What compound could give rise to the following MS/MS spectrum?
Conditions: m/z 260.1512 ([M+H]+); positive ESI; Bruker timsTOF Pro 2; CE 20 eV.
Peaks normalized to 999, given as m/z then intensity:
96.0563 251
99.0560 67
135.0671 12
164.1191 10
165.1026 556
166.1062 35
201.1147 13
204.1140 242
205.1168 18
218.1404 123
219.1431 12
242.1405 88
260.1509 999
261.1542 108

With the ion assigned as [M+H]+, the free molecule has mass 260.1512 - 1.0073 = 259.1439.
Tolerance 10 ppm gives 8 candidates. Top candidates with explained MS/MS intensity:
C10H18FN5O2 -2.0 ppm, 88%
C13H17N5O +2.4 ppm, 89%
C11H22N3O2P -4.0 ppm, 73%
C12H22ClN3O -4.7 ppm, 36%
C7H19F2N5O3 -6.5 ppm, 46%
Tie-break: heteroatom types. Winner C13H17N5O (+2.4 ppm, RDBE 8); runner-up C10H18FN5O2 needs more element kinds.
Subformula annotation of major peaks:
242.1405 C13H16N5+, loss of water (H2O)
218.1404 C11H16N5+, loss of C2H2O
165.1026 C9H13N2O+, loss of C4H5N3
99.0560 C4H7N2O+, loss of C9H11N3
96.0563 C4H6N3+, loss of C9H12N2O
Parts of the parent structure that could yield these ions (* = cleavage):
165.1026 *C1CCC(Cc2nnc(C)o2)C1
99.0560 *Cc1nnc(C)o1
96.0563 *Nc1ncccn1
Answer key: N-[(1S,3R)-3-[(5-methyl-1,3,4-oxadiazol-2-yl)methyl]cyclopentyl]pyrimidin-2-amine (C13H17N5O); SMILES c1cnc(NC2CCC(Cc3nnc(C)o3)C2)nc1
